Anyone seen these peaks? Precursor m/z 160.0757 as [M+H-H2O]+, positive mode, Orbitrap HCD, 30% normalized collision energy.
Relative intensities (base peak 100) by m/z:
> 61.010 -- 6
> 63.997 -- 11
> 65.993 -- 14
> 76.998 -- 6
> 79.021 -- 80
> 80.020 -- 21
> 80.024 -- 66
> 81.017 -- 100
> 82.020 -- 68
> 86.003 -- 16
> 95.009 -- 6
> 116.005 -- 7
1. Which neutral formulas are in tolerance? C10H11NO2 (+0.1 ppm), C5H12ClN5 (+4.9 ppm)
2. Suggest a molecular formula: C10H11NO2
3. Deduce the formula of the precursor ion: C10H10NO+
